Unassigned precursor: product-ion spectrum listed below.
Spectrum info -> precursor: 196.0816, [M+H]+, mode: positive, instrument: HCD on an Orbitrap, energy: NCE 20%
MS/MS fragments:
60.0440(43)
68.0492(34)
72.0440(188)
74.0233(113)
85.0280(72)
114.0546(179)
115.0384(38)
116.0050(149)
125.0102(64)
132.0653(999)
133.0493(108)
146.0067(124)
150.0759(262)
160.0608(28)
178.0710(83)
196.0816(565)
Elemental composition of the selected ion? C6H14NO6+. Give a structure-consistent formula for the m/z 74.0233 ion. C2H4NO2+. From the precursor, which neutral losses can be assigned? H2O (water) to 178.0710, CH2O2 (formic acid (or H2O + CO)) to 150.0759. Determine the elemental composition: C6H13NO6. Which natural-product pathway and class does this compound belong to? Amino acids and Peptides; Small peptides; Aminoacids. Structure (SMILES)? NC(C(=O)O)C(O)C(O)C(O)CO. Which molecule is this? D-Glucosaminic acid. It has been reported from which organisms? Phaseolus vulgaris.
